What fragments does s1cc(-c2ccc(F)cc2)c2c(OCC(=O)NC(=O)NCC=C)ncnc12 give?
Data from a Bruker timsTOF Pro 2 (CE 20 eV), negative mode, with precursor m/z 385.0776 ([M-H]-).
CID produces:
data:
  218.008: 100
  245.020: 27
  259.034: 11
  302.041: 96
  385.079: 63
Ion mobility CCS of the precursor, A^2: 196.6
